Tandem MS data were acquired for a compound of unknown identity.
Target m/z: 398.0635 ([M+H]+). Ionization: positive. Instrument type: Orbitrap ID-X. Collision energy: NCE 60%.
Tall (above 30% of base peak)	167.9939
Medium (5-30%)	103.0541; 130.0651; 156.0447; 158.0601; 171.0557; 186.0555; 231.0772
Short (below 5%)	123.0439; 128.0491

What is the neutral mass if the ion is [M+H]+? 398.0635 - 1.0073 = 397.0562 Da.
Neutral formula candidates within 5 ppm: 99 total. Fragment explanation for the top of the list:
C12H12F4N5O4P -0.2 ppm, 100%
C15H12FN3O9 +1.2 ppm, 100%
C19H15N3O3S2 +1.9 ppm, 100%
NOTE: C19H15N3O3S2 and C15H12FN3O9 tie on coverage -> reporting C19H15N3O3S2 (+1.9 ppm, RDBE 14)
Fragment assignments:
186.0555 C11H8NO2+, loss of C8H8N2OS2
171.0557 C10H7N2O+, loss of C9H9NO2S2
167.9939 C7H6NS2+, loss of C12H10N2O3
158.0601 C10H8NO+, loss of C9H8N2O2S2
130.0651 C9H8N+, loss of C10H8N2O3S2
Fragment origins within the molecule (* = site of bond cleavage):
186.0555 *Cc1cc(C=C(*)C#N)cc(OC)c1O
167.9939 *Sc1nc2ccccc2s1
Our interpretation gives Tyrphostin AG 825 (C19H15N3O3S2): COc1cc(C=C(C#N)C(N)=O)cc(CSc2nc3ccccc3s2)c1O
Predicted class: Phenylpropanoids and polyketides > Cinnamic acids and derivatives > Hydroxycinnamic acids and derivatives
